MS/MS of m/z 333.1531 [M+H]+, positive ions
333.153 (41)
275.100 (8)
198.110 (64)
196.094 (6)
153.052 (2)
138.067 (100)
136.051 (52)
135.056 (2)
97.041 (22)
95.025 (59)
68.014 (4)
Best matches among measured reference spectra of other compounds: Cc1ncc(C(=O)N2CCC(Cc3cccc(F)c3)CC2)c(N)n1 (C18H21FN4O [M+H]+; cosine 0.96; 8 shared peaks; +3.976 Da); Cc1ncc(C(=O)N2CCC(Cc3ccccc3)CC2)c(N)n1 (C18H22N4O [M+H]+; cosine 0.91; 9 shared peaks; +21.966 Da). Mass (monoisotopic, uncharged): 332.1449. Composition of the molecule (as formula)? C17H18F2N4O. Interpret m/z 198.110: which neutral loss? C6H5N3O. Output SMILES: Cc1ncc(C(=O)N2CCC(c3ccc(F)c(F)c3)CC2)c(N)n1. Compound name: 5-[4-(3,4-difluorophenyl)piperidine-1-carbonyl]-2-methylpyrimidin-4-amine. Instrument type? Bruker timsTOF Pro 2. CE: 40 eV. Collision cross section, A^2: 184.0.
